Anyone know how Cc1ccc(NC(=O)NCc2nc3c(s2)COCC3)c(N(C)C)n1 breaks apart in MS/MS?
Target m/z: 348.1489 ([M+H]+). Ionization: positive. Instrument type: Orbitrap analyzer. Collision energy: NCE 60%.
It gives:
Abundant	163.0736 / 178.0971 / 135.0549
Less abundant	135.0787 / 134.0709 / 154.0317 / 150.1021 / 108.0678 / 148.0865 / 176.0816
Low abundance	137.0944 / 134.0471
